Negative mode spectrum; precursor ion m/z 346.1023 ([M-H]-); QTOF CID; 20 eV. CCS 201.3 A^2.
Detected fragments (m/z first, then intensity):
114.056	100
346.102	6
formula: C14H16F3N3O4
rdbe: 7
name: 1-({[6-(2,2,2-trifluoroethoxy)pyridin-2-yl]methyl}carbamoyl)pyrrolidine-3-carboxylic acid
smiles: O=C(O)C1CCN(C(=O)NCc2cccc(OCC(F)(F)F)n2)C1
